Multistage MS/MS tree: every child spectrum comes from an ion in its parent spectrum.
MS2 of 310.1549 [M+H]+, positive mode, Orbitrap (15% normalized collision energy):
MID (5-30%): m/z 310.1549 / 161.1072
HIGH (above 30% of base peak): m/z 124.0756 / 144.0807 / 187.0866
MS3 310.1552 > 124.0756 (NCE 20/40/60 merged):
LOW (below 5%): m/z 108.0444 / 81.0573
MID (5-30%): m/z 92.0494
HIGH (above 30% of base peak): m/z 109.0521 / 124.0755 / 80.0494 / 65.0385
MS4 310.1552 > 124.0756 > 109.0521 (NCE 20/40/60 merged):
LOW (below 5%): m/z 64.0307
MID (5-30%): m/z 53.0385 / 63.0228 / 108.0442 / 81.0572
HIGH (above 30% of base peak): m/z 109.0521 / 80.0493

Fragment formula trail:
C18H20N3O2+ -(C11H10N2O)-> C7H10NO+ -(CH3)-> C6H7NO+
formula: C18H19N3O2
class: Benzenoids / Benzene and substituted derivatives
smiles: COc1ccccc1NC(=O)NCCc1c[nH]c2ccccc12
